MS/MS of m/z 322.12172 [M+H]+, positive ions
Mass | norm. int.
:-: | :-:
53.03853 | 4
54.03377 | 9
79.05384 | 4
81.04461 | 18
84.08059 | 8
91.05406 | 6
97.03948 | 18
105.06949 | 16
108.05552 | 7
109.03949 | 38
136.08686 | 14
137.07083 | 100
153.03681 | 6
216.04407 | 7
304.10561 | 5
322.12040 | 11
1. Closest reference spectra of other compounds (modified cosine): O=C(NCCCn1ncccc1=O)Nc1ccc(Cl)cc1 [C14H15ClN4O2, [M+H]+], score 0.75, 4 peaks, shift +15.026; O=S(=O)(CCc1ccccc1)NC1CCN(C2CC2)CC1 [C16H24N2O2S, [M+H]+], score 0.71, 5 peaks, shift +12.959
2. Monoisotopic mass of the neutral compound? 321.1147
3. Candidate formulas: C13H21F2N3S2 (-0.2 ppm), C14H21ClFNO4 (+0.4 ppm), C15H19N3O3S (-0.8 ppm), C15H22ClF2NS (+4.6 ppm); 27 CHNOPSFCl formulas within 5 ppm
4. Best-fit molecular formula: C15H19N3O3S
5. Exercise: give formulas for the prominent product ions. 137.07083 C7H9N2O+, 109.03949 C5H5N2O+, 81.04461 C4H5N2+
6. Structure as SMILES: Cc1ccc(S(=O)(=O)NCCCn2ncccc2=O)c(C)c1
7. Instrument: Orbitrap ID-X, MSn scans merged into one pseudo-MS2
8. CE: NCE 20/30/40/60 merged
